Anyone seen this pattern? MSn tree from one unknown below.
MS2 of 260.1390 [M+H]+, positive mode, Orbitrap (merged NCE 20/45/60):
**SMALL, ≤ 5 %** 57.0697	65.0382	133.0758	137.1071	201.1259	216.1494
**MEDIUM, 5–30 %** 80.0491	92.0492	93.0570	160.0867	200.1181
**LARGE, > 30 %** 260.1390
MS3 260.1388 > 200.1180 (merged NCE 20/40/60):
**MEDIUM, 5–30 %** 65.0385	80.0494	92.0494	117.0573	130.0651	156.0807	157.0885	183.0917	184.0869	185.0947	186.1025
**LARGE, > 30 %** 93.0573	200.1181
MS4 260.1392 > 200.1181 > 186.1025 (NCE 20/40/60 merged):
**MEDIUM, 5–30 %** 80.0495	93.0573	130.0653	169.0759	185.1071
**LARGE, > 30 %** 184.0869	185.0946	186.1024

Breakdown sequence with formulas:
C14H18N3O2+ -(C2H4O2)-> C12H14N3+ -(CH2)-> C11H12N3+
formula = C14H17N3O2
smiles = CC(C)(C)c1cc(C(=O)O)nn1Cc1cccnc1
